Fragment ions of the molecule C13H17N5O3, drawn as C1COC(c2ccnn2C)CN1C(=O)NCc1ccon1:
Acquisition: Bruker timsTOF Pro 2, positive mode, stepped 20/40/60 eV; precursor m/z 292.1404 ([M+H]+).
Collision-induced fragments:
72.045:72[C3H6NO+] 95.061:82[C5H7N2+] 107.048:68 125.069:65 128.051:77 168.112:97 292.140:100
CCS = 160.9
